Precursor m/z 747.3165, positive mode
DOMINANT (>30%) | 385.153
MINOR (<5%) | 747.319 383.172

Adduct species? [2M+Na]+. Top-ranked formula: C22H22N2O3. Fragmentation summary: 385.153 C22H22N2NaO3+. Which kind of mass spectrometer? Bruker timsTOF Pro 2. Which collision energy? 20 eV. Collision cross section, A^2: 272.9.
